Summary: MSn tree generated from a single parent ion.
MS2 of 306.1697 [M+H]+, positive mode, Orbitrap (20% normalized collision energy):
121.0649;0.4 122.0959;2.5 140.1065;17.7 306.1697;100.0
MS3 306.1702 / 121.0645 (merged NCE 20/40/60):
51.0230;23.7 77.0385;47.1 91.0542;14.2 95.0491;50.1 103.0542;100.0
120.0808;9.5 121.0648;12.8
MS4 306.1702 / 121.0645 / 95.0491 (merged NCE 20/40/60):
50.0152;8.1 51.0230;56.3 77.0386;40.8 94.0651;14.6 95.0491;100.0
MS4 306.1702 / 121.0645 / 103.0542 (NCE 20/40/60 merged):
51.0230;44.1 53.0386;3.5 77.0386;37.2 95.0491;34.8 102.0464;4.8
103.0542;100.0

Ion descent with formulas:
C17H24NO4+, minus C9H15NO3 gives C8H9O+, minus C2H2 gives C6H7O+
C17H24NO4+, minus C9H15NO3 gives C8H9O+, minus H2O gives C8H7+
Question: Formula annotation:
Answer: C17H23NO4
Question: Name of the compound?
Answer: anisodamine
Question: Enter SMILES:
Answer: CN1C2CC(OC(=O)C(CO)c3ccccc3)CC1C(O)C2
